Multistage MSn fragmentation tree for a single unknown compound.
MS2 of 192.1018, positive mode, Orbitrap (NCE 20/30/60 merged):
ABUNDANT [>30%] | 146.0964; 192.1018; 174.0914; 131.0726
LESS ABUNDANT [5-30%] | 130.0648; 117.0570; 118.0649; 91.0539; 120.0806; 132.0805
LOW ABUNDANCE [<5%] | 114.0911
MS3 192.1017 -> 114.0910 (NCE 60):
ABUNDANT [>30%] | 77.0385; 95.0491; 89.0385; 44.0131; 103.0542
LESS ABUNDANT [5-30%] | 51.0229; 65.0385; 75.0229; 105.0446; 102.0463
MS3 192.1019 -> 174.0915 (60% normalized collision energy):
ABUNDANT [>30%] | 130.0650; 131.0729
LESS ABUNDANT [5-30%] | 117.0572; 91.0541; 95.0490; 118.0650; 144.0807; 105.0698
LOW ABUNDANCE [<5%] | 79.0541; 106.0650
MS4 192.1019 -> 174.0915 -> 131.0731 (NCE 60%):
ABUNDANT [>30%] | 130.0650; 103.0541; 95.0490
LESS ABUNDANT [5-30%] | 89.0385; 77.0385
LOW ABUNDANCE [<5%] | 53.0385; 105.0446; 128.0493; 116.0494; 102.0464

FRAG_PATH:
C11H14NO2+ -(H2O)-> C11H12NO+ -(C2H3O)-> C9H9N+
Q: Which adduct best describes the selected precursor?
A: [M+H]+
Q: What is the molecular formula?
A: C11H13NO2
Q: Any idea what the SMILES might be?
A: C1c2ccccc2N(C)CC1C(=O)O
Q: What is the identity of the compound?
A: 1-methyl-1,2,3,4-tetrahydroquinoline-3-carboxylic acid
